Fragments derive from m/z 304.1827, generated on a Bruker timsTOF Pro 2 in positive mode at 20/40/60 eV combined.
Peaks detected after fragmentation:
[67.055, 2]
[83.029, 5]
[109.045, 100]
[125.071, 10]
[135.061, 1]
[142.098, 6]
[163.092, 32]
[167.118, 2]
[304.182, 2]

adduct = [M+H]+
neutral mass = 303.1747
fragments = 163.092 C11H12F+, 142.098 C6H12N3O+, 125.071 C6H9N2O+, 109.045 C7H6F+
formula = C17H22FN3O
rdbe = 8
groups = alcohol; secondary amine; benzene ring; pyrazole; aryl fluoride
smiles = OC(CNC(c1ccc(F)cc1)C1CCC1)Cn1cccn1
